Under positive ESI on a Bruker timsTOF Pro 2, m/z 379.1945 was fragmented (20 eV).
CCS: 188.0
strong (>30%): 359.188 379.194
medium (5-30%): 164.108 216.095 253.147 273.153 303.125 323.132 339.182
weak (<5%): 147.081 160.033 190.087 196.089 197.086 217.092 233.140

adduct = [M+H]+
formula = C19H24F2N4O2
smiles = CC(C)Cn1ncc(NC(=O)N2Cc3ccccc3OC(C)C2)c1C(F)F
